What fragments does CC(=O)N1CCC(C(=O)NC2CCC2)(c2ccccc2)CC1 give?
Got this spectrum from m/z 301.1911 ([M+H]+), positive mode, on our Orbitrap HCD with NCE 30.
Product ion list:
peak 202.123 / 100 [C13H16NO+]; peak 160.112 / 13 [C11H14N+]; peak 143.085 / 10 [C11H11+]
peak 188.118 / 5; peak 72.044 / 3 [C3H6NO+]; peak 189.103 / 3 [C11H13N2O+]
peak 131.086 / 3 [C10H11+]; peak 121.028 / 2
